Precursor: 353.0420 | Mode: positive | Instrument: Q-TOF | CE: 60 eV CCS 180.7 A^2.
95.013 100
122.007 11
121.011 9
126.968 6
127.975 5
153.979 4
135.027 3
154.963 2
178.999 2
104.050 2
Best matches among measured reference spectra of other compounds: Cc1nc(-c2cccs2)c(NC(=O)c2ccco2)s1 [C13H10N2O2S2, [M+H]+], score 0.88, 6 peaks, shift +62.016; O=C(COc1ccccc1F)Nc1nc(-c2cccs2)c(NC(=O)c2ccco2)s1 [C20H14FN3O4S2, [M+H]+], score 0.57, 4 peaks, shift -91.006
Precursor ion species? [M+H]+
Which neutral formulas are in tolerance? C18H12N2O2S2 (+2.0 ppm), C11H12F3N4O2PS (-6.7 ppm), C15H14ClN2O4P (-9.2 ppm); 155 CHNOPSFCl formulas within 10 ppm
Give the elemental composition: C18H12N2O2S2
What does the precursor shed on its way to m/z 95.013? C13H10N2S2
Proposed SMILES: O=C(Nc1sc(-c2ccccc2)nc1-c1cccs1)c1ccco1
Assigned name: N-[2-phenyl-4-(thiophen-2-yl)-1,3-thiazol-5-yl]furan-2-carboxamide
